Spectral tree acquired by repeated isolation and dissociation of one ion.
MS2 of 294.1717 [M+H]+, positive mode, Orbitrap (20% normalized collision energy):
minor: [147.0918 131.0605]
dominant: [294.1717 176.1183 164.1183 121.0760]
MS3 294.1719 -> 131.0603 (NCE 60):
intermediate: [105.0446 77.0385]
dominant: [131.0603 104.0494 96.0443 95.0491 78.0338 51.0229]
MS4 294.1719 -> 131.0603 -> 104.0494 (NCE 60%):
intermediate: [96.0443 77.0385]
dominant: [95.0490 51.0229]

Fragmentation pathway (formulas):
C17H20N5+ -(C9H13N3)-> C8H7N2+ -(CHN)-> C7H6N+
formula	C17H19N5
smiles	c1cccc2[nH]c(CN3CCN(c4ccccn4)CC3)nc12
